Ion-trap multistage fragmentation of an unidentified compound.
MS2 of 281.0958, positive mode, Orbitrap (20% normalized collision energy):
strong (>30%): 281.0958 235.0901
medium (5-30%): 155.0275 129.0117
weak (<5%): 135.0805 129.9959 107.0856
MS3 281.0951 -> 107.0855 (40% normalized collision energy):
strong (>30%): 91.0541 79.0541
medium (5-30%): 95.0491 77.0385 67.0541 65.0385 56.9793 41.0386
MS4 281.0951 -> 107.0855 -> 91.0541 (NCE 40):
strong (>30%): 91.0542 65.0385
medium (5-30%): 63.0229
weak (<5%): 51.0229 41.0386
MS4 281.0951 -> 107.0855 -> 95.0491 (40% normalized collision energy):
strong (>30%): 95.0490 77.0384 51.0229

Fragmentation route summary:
C13H17N2O3S+ -(C5H6N2O3S)-> C8H11+ -(CH4)-> C7H7+
1. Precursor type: [M+H]+
2. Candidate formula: C13H16N2O3S
3. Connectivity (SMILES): O=C(O)C1CC2CCCCC2N1C(=O)c1cscn1
4. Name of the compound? 1-(1,3-thiazole-4-carbonyl)-octahydro-1H-indole-2-carboxylic acid
